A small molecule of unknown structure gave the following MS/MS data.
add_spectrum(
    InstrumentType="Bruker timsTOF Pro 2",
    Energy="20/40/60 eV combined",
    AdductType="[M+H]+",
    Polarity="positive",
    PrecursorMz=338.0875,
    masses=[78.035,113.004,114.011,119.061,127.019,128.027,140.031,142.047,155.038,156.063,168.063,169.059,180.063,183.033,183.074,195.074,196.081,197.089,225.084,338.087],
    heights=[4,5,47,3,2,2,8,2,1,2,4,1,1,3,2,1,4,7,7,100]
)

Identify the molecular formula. C16H14ClF2N3O
What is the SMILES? O=C(c1ccncc1Cl)N1CCN(c2cccc(F)c2F)CC1
